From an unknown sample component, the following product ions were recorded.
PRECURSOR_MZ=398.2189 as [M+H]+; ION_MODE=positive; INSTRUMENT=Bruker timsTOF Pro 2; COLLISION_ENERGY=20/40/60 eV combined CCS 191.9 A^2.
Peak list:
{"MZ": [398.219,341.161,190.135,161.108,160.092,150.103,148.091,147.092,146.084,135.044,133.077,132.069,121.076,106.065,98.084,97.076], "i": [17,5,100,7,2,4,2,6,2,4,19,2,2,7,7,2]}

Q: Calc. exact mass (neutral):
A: 397.2114
Q: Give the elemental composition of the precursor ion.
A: C21H28N5O3+
Q: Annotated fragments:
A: 190.135 C11H16N3+, 161.108 C10H13N2+, 133.077 C8H9N2+, 106.065 C7H8N+, 98.084 C5H10N2+
Q: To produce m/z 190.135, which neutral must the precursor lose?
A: C10H12N2O3
Q: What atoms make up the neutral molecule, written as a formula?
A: C21H27N5O3
Q: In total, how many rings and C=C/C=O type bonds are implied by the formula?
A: 11
Q: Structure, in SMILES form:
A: COc1cccc(C(=O)NCC(=O)NCc2ccc(N3CCN(C)CC3)nc2)c1
Q: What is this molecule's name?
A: 2-[(3-methoxyphenyl)formamido]-N-{[6-(4-methylpiperazin-1-yl)pyridin-3-yl]methyl}acetamide
